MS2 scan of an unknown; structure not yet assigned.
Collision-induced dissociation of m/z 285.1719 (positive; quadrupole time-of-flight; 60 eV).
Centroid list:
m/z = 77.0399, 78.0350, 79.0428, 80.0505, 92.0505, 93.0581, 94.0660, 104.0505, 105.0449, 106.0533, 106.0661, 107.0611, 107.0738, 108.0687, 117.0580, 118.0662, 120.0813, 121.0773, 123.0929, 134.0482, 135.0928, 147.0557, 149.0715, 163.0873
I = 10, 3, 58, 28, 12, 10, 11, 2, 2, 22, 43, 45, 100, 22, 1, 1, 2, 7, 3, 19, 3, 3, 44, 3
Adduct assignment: [M+H]+. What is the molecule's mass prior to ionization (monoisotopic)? 284.1637. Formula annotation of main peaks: 107.0738 C7H9N+; 107.0611 C6H7N2+; 79.0428 C5H5N+. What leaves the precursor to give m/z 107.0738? C9H12N3O. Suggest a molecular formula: C16H20N4O. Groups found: urea, pyridine. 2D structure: n1cc(CNC(=O)NC(CC)c2ccncc2)ccc1C. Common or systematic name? 3-[(6-methylpyridin-3-yl)methyl]-1-[1-(pyridin-4-yl)propyl]urea.
